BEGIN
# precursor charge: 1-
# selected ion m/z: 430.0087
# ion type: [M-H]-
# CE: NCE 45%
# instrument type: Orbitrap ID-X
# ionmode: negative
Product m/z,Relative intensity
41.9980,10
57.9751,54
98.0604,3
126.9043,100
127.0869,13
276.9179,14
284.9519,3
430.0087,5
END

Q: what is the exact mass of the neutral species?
431.0164
Identify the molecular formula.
C15H18IN3O2S
Report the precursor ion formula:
C15H17IN3O2S-
Assign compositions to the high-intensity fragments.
127.0869 C6H11N2O-; 126.9043 I-; 57.9751 CNS-
Proper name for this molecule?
N-(2-ethyl-3-oxopiperazine-1-carbonothioyl)-3-iodo-4-methylbenzamide
Canonical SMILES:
CCC1C(=O)NCCN1C(=S)NC(=O)c1ccc(C)c(I)c1
